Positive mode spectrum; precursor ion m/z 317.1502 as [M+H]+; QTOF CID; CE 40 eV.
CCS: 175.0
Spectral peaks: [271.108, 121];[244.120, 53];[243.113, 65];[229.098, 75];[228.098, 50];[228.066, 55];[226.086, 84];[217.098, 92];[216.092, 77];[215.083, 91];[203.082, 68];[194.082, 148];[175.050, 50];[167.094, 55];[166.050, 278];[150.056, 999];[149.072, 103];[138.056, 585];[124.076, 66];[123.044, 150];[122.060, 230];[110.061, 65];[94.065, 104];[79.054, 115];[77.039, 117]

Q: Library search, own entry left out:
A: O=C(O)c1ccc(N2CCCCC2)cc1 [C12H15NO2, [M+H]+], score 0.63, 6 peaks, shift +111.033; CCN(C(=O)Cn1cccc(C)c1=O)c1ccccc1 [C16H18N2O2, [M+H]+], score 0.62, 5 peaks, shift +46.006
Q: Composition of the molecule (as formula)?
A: C17H20N2O4
Q: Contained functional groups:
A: amide, methoxy, benzene ring
Q: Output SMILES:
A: c1cc(OCC)c(NC(=O)c2noc3c2CCCC3)cc1OC
